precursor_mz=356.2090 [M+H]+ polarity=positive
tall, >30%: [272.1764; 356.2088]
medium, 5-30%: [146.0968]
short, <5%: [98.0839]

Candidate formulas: C11H27ClFN9O (+1.7 ppm), C17H30N3O3P (-2.1 ppm), C19H25N5O2 (+2.5 ppm), C15H33NO6S (-3.2 ppm); 32 CHNOPSFCl formulas within 10 ppm. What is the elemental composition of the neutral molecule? C19H25N5O2. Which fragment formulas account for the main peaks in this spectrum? 272.1764 C16H22N3O+; 146.0968 C10H12N+. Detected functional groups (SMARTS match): lactam, tertiary amine, benzene ring, piperazine. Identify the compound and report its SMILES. Cc1nnc(CN2CCN(C3CCCN(c4ccccc4)C3=O)CC2)o1. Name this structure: 3-{4-[(5-methyl-1,3,4-oxadiazol-2-yl)methyl]piperazin-1-yl}-1-phenylpiperidin-2-one. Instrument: Bruker timsTOF Pro 2. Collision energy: 20 eV. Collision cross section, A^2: 188.6.
